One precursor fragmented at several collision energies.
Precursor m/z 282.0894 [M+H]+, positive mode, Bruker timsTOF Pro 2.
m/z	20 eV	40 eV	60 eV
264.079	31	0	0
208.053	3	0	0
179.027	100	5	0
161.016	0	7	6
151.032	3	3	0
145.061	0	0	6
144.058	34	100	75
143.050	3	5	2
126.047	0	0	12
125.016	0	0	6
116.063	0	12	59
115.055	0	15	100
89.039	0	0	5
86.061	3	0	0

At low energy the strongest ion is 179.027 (C10H8ClO+), but at high energy 115.055 (C9H7+) outgrows it.
Question: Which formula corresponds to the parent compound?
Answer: C14H16ClNO3
Question: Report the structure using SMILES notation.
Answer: CC(CNC(=O)C1CC1c1ccccc1Cl)C(=O)O
Question: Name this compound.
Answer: 3-{[2-(2-chlorophenyl)cyclopropyl]formamido}-2-methylpropanoic acid
